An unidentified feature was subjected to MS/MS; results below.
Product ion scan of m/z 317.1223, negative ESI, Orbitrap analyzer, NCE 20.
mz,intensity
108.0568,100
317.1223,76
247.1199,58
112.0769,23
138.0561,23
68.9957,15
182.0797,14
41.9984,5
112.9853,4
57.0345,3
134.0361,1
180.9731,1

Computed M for [M-H]-: 317.1223 + 1.0073 = 318.1296
At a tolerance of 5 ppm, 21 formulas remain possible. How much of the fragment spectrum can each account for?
C11H14N10O2 -1.7 ppm, 92%
C13H17F3N4O2 -2.5 ppm, 100%
C10H18N6O6 +2.5 ppm, 69%
C13H17F3N4O2 accounts for m/z 68.9957 as CF3-, something the runner-up C11H14N10O2 cannot do.
Final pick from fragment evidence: C13H17F3N4O2, at -2.5 ppm, RDBE 6.
Major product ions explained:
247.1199 C12H15N4O2-, loss of CHF3
138.0561 C7H8NO2-, loss of C6H8F3N3
112.0769 C6H10NO-, loss of C7H6F3N3O
108.0568 C5H6N3-, loss of C8H10F3NO2
68.9957 CF3-, loss of C12H16N4O2
Here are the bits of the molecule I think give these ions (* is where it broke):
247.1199 *C1(O)CCCN(C(=O)Nc2ccnc(C)n2)CC1
138.0561 *C(=O)N1CCCC(*)(O)CC1
112.0769 *N1CCCC(*)(O)CC1
108.0568 *Nc1ccnc(C)n1
Compound: Cc1nccc(NC(=O)N2CCCC(O)(C(F)(F)F)CC2)n1; Formula: C13H17F3N4O2
